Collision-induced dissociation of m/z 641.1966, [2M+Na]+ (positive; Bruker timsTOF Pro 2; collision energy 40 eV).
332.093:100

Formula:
C15H19NO4S
